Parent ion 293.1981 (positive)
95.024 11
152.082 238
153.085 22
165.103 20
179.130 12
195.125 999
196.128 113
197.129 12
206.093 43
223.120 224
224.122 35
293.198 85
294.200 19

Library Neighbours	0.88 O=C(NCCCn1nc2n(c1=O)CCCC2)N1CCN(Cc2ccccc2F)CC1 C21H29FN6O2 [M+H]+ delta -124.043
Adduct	[M+H]+
Formula	C15H24N4O2
Fragments	223.120 C10H15N4O2+; 195.125 C9H15N4O+; 152.082 C7H10N3O+
Smiles	CCC(CC)n1nccc1C(=O)N1CCCNC(=O)C1C
Name	(3S)-3-methyl-4-[1-(pentan-3-yl)-1H-pyrazole-5-carbonyl]-1,4-diazepan-2-one
Instrument	Bruker timsTOF Pro 2
Collision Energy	20 eV
Ccs	166.5
